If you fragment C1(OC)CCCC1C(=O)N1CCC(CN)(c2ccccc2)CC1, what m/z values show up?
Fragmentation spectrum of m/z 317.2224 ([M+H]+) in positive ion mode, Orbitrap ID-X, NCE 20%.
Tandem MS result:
67.054	9	C5H7+
174.128	82	C12H16N+
191.154	19	C12H19N2+
217.134	29	C13H17N2O+
268.170	49	C18H22NO+
285.196	100	C18H25N2O+
300.196	8	C19H26NO2+
317.223	75	C19H29N2O2+
